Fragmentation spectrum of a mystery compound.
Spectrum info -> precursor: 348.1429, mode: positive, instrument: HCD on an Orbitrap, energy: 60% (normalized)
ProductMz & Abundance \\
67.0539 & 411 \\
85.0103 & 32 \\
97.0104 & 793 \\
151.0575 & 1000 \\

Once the [M+H]+ adduct is accounted for, M = 348.1429 - 1.0073 = 347.1356 Da.
Within 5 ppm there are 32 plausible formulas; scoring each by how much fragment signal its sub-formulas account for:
C19H22FNO2S +0.3 ppm, 100%
C12H22FN7S2 -1.7 ppm, 100%
C14H23ClFN5S +2.7 ppm, 100%
C16H23F2NO3S -3.0 ppm, 100%
C22H21NOS +3.6 ppm, 100%
C19H22FNO2S or C12H22FN7S2? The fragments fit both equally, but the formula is C19H22FNO2S (+0.3 ppm, RDBE 9).
Taking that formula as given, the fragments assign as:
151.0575 C9H11S+, loss of C10H12FNO2
97.0104 C5H5S+, loss of C14H18FNO2
85.0103 C4H5S+, loss of C15H18FNO2
67.0539 C5H7+, loss of C14H16FNO2S
Everything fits COC(CNC(=O)C1(c2cccs2)CCCC1)c1cccc(F)c1, a C19H22FNO2S molecule.
